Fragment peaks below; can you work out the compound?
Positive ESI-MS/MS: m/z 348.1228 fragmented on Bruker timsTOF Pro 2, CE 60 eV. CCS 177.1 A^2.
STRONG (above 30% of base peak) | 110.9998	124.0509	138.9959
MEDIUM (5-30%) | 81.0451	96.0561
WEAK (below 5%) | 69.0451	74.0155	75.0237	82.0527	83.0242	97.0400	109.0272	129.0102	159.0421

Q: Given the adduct [M+H]+, what is the neutral mass? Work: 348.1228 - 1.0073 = 347.1155 Da.
Neutral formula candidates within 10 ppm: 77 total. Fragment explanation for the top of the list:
C11H15F2N7O4 +0.5 ppm, 100%
C13H21N3O6S +1.2 ppm, 100%
C16H18ClN5O2 +1.8 ppm, 100%
C15H18N5O3P +2.3 ppm, 100%
C14H17N7O2S -2.7 ppm, 100%
Candidates C16H18ClN5O2 and C11H15F2N7O4 share identical fragment coverage; final call C16H18ClN5O2 (+1.8 ppm, RDBE 10).
Identify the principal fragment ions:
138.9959 C7H4ClO+, loss of C9H15N5O
124.0509 C5H6N3O+, loss of C11H13ClN2O
110.9998 C6H4Cl+, loss of C10H15N5O2
96.0561 C4H6N3+, loss of C12H13ClN2O2
83.0242 C3H3N2O+, loss of C13H16ClN3O
81.0451 C4H5N2+, loss of C12H14ClN3O2
Q: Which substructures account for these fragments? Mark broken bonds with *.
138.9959 *C(=O)c1cccc(Cl)c1
124.0509 *C(=O)Nc1ccnn1C
110.9998 *c1cccc(Cl)c1
96.0561 *Nc1ccnn1C
It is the C16H18ClN5O2 compound drawn as Cn1nccc1NC(=O)N1CCN(C(=O)c2cccc(Cl)c2)CC1.
Be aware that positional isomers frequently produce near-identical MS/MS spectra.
